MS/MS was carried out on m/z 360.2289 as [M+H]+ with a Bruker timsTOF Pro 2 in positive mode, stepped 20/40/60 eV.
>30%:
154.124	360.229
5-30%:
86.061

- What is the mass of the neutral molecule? 359.2209
- What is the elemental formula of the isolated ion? C20H30N3O3+
- Fragment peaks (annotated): 154.124 C9H16NO+; 86.061 C4H8NO+
- Single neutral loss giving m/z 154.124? C11H14N2O2
- Top-ranked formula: C20H29N3O3
- What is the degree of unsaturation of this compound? 8
- Compound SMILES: O=C(C1COCCN1C1CCCC1)N1CCN(c2ccc(O)cc2)CC1
